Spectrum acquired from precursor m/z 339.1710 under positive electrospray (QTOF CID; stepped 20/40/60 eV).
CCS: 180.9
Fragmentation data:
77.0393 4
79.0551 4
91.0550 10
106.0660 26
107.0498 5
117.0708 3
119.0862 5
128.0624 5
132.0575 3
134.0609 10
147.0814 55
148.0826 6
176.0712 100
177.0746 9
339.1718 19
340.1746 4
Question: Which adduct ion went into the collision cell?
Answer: [M+H]+
Question: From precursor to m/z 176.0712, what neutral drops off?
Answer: C10H13NO
Question: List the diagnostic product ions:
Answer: 107.0498 = hydroxybenzyl, 91.0550 = benzyl/tropylium, 77.0393 = phenyl
Question: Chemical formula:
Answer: C20H22N2O3
Question: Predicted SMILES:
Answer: CC(=O)NCc1cccc(C(=O)NCCc2ccc3c(c2)CCO3)c1
